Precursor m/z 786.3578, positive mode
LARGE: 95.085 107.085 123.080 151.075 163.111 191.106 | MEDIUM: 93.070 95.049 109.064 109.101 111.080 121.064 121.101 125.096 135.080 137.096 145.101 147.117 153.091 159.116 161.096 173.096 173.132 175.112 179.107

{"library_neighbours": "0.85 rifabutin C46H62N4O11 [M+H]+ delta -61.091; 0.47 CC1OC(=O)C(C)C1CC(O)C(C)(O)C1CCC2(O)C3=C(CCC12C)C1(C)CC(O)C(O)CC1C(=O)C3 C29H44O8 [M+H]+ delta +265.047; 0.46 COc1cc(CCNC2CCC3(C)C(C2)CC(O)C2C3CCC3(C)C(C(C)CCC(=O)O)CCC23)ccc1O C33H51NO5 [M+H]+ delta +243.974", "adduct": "[M+H]+", "formula": "C43H51N3O11", "rdbe": "20", "class": "Phenylpropanoids and polyketides > Macrolactams", "groups": "ester, lactam, ketone, phenol, alcohol, methoxy, benzene ring", "smiles": "COC1C=COC2(C)Oc3c(C)c(O)c4c(O)c(c5c(nc6cc(C)ccn65)c4c3C2=O)NC(=O)C(C)=CC=CC(C)C(O)C(C)C(O)C(C)C(OC(C)=O)C1C", "name": "Rifaximin", "instrument": "Orbitrap ID-X", "collision_energy": "30% (normalized)"}
